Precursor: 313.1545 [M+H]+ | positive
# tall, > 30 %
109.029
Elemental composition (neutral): C18H20N2O3. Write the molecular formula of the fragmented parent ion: C18H21N2O3+. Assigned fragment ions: 109.029 C6H5O2+. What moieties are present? amide; benzene ring; furan. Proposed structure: Cc1occc1C(=O)NC(Cc1ccccc1)C(=O)NC1CC1. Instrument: Bruker timsTOF Pro 2. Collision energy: 60 eV. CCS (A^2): 172.8.
